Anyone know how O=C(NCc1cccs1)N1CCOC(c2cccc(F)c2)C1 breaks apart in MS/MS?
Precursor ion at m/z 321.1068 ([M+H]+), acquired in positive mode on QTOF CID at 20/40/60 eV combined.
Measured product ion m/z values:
LARGE [> 30 %]: 97.011 [C5H5S+] 182.098 [C10H13FNO+] 208.078 [C11H11FNO2+]
MEDIUM [5–30 %]: 70.029 [C3H4NO+] 72.045 [C3H6NO+] 109.045 [C7H6F+] 237.104 [C12H14FN2O2+] 321.107 [C16H18FN2O2S+]
SMALL [≤ 5 %]: 137.064 138.072 [C8H9FN+] 164.087 [C10H11FN+]
Collision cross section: 175.1
